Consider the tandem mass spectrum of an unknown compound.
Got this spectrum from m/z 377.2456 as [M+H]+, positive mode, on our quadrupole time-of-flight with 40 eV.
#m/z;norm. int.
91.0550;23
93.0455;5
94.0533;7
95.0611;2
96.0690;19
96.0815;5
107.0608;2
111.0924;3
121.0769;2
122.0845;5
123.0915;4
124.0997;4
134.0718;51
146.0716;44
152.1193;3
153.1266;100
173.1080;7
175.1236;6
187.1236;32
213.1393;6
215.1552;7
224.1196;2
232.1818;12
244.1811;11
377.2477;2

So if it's [M+H]+, the molecule itself is 377.2456 - 1.0073 = 376.2383 Da.
Within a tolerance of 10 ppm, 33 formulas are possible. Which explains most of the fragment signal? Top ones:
C19H29FN6O -1.0 ppm, 92%
C22H28N6 +2.1 ppm, 92%
C21H33ClN4 -2.8 ppm, 91%
C19H32N6S -6.9 ppm, 91%
Candidate C22H28N6 preferred (+2.1 ppm, RDBE 12); candidates such as C19H29FN6O achieve the same coverage only with more heteroatom kinds.
The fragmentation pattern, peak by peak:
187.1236 C12H15N2+, loss of C10H14N4
153.1266 C8H15N3+, loss of C14H14N3
146.0716 C8H8N3+, loss of C14H21N3
134.0718 C7H8N3+, loss of C15H21N3
91.0550 C7H7+, loss of C15H22N6; benzyl/tropylium
These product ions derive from c1ccc(CN2CCN3CC(NCCc4nnc5ccccn45)CC3C2)cc1, molecular formula C22H28N6.
